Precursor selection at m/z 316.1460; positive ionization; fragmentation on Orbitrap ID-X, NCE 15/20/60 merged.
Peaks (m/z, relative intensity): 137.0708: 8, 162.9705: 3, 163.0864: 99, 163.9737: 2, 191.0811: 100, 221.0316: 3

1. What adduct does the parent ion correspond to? [M+H]+
2. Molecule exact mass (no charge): 315.1383
3. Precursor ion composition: C17H19FN3O2+
4. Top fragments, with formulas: 191.0811 C10H11N2O2+; 163.0864 C9H11N2O+; 137.0708 C7H9N2O+
5. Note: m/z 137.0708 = C7H9N2O+
6. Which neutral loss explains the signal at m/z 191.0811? C7H8FN
7. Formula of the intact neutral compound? C17H18FN3O2
8. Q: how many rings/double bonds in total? 10
9. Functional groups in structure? amide, benzene ring, aryl fluoride
10. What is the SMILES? Cc1ccc(F)cc1NC(=O)C(C)n1nc2c(cc1=O)CCC2
